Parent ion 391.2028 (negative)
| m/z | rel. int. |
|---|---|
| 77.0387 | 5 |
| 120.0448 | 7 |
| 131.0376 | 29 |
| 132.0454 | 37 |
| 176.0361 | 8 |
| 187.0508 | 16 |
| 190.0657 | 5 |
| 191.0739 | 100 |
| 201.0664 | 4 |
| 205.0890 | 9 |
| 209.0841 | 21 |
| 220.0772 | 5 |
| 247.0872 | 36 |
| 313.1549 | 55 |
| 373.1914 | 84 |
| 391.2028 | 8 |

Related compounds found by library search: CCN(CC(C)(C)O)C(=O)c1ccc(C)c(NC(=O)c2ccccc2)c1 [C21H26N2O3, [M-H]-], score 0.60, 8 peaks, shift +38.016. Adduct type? [M-H]-. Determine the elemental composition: C24H28N2O3. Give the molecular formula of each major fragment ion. 373.1914 C24H25N2O2-; 313.1549 C18H21N2O3-; 191.0739 C14H9N-. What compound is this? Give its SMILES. Cc1ccc(C(=O)N2CCOC3(CCCCC3)C2)cc1NC(=O)c1ccccc1. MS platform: Bruker timsTOF Pro 2. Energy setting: 60 eV. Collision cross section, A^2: 198.8.
